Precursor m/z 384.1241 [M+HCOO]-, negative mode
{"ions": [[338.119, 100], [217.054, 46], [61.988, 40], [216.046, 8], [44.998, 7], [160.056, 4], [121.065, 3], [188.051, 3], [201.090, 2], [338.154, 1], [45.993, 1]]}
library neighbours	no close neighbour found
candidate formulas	C14H19FN5O2P (-0.4 ppm), C12H19F6NO3 (-3.0 ppm), C20H18FNO3 (-3.5 ppm); 30 CHNOPSFCl formulas within 5 ppm
formula	C20H18FNO3
precursor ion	C21H19FNO5-
smiles	Cc1ccc(OCc2ccc(C(=O)Nc3ccc(F)cc3)o2)cc1C
instrument	Orbitrap ID-X, MSn scans merged into one pseudo-MS2
collision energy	NCE 15/20/40/60 merged
